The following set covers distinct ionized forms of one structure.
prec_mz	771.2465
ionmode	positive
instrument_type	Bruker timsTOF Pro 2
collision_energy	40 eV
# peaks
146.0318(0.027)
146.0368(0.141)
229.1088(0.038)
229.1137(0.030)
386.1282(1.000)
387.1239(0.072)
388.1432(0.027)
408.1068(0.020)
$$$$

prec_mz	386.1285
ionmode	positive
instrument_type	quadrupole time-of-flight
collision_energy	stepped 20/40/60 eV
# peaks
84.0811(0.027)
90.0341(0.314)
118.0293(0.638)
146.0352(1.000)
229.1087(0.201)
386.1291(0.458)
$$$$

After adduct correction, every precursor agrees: 385.1196 from 771.2465 as [2M+H]+; 385.1212 from 386.1285 as [M+H]+.
Formula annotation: C18H19N5O3S
Give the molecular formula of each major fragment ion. from the [M+H]+ precursor, 229.1087 C12H13N4O+; 146.0352 C7H4N3O+; 90.0341 C6H4N+
Proposed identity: N-[1-(1H-1,2,3-benzotriazole-5-carbonyl)piperidin-4-yl]benzenesulfonamide
Translate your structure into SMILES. O=C(c1ccc2[nH]nnc2c1)N1CCC(NS(=O)(=O)c2ccccc2)CC1
